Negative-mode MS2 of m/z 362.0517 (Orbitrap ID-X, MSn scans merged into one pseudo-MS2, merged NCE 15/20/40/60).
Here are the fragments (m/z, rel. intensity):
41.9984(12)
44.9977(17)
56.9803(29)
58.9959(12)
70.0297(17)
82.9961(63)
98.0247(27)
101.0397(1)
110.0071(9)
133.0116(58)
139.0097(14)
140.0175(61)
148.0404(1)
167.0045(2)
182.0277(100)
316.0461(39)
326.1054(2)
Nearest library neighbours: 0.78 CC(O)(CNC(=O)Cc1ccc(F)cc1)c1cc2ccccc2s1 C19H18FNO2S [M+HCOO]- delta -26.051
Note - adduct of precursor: [M+HCOO]-
Top-ranked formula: C16H15NO2S2
Exercise: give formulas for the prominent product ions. 316.0461 C16H14NO2S2-; 182.0277 C8H8NO2S-; 140.0175 C6H6NOS-; 139.0097 C6H5NOS-; 133.0116 C8H5S-; 98.0247 C4H4NO2-; 82.9961 C4H3S-; 70.0297 C3H4NO-
Hallmark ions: 41.9984 = cyanate
Annotation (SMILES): CC(O)(CNC(=O)c1ccsc1)c1cc2ccccc2s1
